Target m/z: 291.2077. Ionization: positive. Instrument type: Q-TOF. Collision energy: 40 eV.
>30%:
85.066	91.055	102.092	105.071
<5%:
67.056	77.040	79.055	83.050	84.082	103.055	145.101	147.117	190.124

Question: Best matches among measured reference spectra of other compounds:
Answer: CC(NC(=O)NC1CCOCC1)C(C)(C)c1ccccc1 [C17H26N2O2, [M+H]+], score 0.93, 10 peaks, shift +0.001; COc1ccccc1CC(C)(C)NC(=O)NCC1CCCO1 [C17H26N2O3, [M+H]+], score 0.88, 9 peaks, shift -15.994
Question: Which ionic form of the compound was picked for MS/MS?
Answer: [M+H]+
Question: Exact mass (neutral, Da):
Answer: 290.1994
Question: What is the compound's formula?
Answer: C17H26N2O2
Question: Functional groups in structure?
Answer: urea, benzene ring
Question: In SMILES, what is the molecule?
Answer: CC(NC(=O)NCC1CCOC1)C(C)(C)c1ccccc1
